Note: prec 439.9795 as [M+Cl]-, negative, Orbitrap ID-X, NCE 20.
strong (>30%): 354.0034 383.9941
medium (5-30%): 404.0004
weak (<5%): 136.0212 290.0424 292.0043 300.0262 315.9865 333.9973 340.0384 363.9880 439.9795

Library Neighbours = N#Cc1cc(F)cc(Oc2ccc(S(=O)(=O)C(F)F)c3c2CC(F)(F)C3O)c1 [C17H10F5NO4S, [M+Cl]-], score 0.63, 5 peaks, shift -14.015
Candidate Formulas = C13H12NO12P (+1.0 ppm), C16H8F5NO4S (+1.7 ppm), C9H15ClF3NO9S (-1.8 ppm), C14H11ClF2N3O5P (+2.0 ppm), C13H13Cl2F4N3OS (+2.1 ppm); 115 CHNOPSFCl formulas within 5 ppm
Formula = C16H8F5NO4S
Fragments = 404.0004 C16H7F5NO4S-; 383.9941 C16H6F4NO4S-; 290.0424 C15H7F3NO2-
Neutral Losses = ClH (hydrogen chloride) to 404.0004
Class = Organic oxygen compounds > Organooxygen compounds > Ethers
Smiles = N#Cc1cc(F)cc(Oc2ccc3c(c2C(F)F)C(O)C(F)(F)S3(=O)=O)c1
Name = HIF-2alpha-IN-1
